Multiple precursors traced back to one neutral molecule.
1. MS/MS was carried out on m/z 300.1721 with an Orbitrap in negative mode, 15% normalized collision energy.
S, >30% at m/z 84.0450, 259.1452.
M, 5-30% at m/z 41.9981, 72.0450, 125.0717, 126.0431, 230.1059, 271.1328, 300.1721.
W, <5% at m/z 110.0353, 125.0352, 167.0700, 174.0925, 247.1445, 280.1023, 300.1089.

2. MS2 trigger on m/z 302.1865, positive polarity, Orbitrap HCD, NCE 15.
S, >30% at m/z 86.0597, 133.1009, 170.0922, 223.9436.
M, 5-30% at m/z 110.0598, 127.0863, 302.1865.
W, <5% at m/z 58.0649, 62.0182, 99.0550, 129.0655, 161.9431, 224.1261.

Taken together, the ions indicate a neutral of 301.1794 from 300.1721 as [M-H]-, 301.1792 from 302.1865 as [M+H]+.
{"formula": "C17H23N3O2", "fragments": "from the [M+H]+ precursor, 170.0922 C7H12N3O2+; 133.1009 C10H13+; 127.0863 C6H11N2O+; 110.0598 C6H8NO+", "smiles": "CCc1onc(C)c1NC(=O)NC(C)c1cc(C)cc(C)c1"}
